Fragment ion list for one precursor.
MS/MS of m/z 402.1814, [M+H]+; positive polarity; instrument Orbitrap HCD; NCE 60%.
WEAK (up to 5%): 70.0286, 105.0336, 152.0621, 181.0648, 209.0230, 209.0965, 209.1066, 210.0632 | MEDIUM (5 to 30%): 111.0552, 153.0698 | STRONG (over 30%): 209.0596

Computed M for [M+H]+: 402.1814 - 1.0073 = 401.1741
Candidates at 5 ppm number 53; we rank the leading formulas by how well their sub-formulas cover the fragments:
C21H24FN3O4 -2.4 ppm, 100%
C24H23N3O3 +0.5 ppm, 99%
C17H23N9OS -1.3 ppm, 99%
C19H24ClN7O +2.6 ppm, 99%
Tied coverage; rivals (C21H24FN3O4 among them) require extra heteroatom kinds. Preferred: C24H23N3O3, +0.5 ppm, RDBE 15.
Main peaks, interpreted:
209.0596 C14H9O2+, loss of C10H15N3O
153.0698 C12H9+, loss of C12H15N3O3
152.0621 C12H8+, loss of C12H16N3O3
111.0552 C5H7N2O+, loss of C19H17NO2
Pieces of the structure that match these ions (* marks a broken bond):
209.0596 *C(=O)c1ccccc1C(=O)c1ccccc1
111.0552 *Oc1ccnc(C)n1
Annotation: Cc1nccc(OC2CCN(C(=O)c3ccccc3C(=O)c3ccccc3)CC2)n1, C24H23N3O3
